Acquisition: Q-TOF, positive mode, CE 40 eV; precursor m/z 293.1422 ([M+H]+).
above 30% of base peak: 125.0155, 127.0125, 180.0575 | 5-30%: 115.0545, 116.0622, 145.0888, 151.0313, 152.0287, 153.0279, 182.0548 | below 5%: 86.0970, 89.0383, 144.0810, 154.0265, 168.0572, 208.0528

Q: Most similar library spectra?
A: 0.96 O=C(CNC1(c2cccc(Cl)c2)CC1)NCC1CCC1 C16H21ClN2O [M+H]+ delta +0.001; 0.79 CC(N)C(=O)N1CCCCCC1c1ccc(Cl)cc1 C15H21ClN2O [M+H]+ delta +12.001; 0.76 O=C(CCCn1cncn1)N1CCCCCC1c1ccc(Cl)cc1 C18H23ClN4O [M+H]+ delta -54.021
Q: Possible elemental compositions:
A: C16H21ClN2O (+2.3 ppm), C14H26ClO2P (-3.3 ppm), C11H18F6N2 (-8.5 ppm), C9H17F5N4O (+9.1 ppm); 25 CHNOPSFCl formulas within 10 ppm
Q: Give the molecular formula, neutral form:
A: C16H21ClN2O
Q: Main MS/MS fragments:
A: 180.0575 C10H11ClN+, 151.0313 C9H8Cl+, 125.0155 C7H6Cl+, 116.0622 C9H8+, 115.0545 C9H7+
Q: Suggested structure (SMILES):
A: Clc1cccc(C2(NCC(=O)NC3CCCC3)CC2)c1
